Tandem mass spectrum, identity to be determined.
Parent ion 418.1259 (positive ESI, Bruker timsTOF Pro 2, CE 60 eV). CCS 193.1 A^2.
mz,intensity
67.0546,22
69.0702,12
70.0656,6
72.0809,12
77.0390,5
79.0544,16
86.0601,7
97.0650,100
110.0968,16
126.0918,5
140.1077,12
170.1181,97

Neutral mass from [M+H]+: 418.1259 - 1.0073 = 417.1186 Da.
Of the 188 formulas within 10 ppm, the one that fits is C17H19ClF3N5O2 (+1.6 ppm, RDBE 9).
MS2 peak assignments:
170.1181 C9H16NO2+, loss of C8H4ClF3N4
140.1077 C8H14NO+, loss of C9H6ClF3N4O
110.0968 C7H12N+, loss of C10H8ClF3N4O2
97.0650 C6H9O+, loss of C11H11ClF3N5O
79.0544 C6H7+, loss of C11H13ClF3N5O2
69.0702 C5H9+, loss of C12H11ClF3N5O2
67.0546 C5H7+, loss of C12H13ClF3N5O2
The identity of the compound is FC(F)(F)c1cc(Cl)ccc1-n1nnnc1CN1CCOC2(CCOCC2)C1, formula C17H19ClF3N5O2.
